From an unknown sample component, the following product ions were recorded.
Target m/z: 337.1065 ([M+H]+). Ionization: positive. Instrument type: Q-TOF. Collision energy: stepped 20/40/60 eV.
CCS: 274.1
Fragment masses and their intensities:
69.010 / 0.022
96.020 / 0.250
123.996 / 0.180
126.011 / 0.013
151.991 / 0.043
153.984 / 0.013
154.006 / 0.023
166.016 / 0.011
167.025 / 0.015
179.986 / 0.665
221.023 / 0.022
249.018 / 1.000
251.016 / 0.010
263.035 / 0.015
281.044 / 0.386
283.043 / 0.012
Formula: C15H17ClN4O3
Name: methyl 5-(1-tert-butyl-1H-1,2,4-triazole-3-amido)-2-chlorobenzoate
Smiles: COC(=O)c1cc(NC(=O)c2ncn(C(C)(C)C)n2)ccc1Cl
